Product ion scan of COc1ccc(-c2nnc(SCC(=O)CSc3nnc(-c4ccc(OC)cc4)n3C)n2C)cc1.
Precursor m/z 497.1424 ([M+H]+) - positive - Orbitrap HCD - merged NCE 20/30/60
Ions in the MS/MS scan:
+ up to 5%: 233.0615,235.0534,248.0850 | ++ 5 to 30%: 133.0520,134.0598,161.0707,261.0563 | +++ over 30%: 276.0800
